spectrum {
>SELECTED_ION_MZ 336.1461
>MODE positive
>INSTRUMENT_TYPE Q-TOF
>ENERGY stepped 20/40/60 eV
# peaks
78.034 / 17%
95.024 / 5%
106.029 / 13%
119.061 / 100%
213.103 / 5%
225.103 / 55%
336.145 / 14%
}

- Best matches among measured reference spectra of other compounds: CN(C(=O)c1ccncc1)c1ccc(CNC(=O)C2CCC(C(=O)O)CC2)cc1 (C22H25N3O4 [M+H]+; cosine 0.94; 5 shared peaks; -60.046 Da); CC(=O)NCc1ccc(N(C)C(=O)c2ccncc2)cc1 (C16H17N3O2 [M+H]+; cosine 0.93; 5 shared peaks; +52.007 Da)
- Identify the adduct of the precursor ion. [M+H]+
- Elemental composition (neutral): C18H17N5O2
- Molecular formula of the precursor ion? C18H18N5O2+
- Annotated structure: CN(C(=O)c1ccncc1)c1ccc(CNC(=O)c2cc[nH]n2)cc1
- Which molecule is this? N-methyl-N-(4-{[(1H-pyrazol-3-yl)formamido]methyl}phenyl)pyridine-4-carboxamide
